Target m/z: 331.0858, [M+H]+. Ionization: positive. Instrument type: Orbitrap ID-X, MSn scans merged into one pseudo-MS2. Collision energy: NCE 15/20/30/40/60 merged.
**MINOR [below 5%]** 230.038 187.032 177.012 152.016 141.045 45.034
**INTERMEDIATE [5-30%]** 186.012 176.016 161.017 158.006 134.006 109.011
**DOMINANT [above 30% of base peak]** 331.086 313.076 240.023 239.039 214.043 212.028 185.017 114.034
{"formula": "C15H14N4O3S", "precursor_ion": "C15H15N4O3S+", "fragments": "313.076 C15H13N4O2S+, 239.039 C12H7N4S+, 212.028 C11H6N3S+", "neutral_losses": "H2O (water) to 313.076", "smiles": "O=C(NC(CO)CO)c1nccnc1-c1nc2ccccc2s1"}
